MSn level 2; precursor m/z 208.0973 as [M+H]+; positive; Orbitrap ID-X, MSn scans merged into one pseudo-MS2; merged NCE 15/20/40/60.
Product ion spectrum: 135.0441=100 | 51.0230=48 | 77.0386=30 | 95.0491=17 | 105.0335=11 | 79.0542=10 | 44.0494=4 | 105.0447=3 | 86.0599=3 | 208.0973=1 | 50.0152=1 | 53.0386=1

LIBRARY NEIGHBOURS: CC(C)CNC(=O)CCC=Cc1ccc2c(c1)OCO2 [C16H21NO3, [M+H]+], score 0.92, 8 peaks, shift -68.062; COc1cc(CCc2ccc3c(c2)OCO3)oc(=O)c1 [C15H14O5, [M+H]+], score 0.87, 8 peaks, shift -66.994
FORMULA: C11H13NO3
FRAGMENTS: 135.0441 C8H7O2+; 105.0335 C7H5O+; 95.0491 C6H7O+; 79.0542 C6H7+; 77.0386 C6H5+
DIAGNOSTIC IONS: 135.0441 = methylenedioxybenzyl or methoxybenzoyl; 77.0386 = phenyl
CLASS: Organoheterocyclic compounds / Benzodioxoles
SMILES: CC(=O)N(C)Cc1ccc2c(c1)OCO2
